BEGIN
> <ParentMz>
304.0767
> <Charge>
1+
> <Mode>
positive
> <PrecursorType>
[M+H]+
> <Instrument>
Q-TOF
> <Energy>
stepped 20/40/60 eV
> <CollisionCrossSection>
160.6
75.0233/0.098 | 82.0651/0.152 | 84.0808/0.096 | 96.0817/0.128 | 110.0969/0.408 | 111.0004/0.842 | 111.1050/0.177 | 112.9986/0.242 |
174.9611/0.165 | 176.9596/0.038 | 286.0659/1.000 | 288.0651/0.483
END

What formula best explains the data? C13H18ClNO3S. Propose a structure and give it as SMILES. CC(O)C1CCCCN1S(=O)(=O)c1cccc(Cl)c1.
